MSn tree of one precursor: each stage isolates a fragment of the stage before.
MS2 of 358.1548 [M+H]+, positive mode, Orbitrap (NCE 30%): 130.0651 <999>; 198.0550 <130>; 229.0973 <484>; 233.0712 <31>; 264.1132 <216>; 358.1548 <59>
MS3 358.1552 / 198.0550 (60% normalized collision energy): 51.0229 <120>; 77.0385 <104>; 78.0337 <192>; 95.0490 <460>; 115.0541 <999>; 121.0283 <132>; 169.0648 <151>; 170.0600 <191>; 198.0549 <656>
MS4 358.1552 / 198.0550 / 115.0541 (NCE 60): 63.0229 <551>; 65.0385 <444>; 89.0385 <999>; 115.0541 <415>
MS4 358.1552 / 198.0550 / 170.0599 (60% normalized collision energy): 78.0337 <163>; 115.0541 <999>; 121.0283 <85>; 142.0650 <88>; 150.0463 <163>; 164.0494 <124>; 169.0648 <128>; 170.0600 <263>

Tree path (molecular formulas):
C22H20N3O2+, minus C10H12N2 gives C12H8NO2+, minus C3HNO2 gives C9H7+
C22H20N3O2+, minus C10H12N2 gives C12H8NO2+, minus CO gives C11H8NO+
Q: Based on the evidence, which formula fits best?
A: C22H19N3O2
Q: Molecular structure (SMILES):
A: c1ccccc1Oc1ccncc1C(=O)N(C)Cc1cc2ccccc2[nH]1
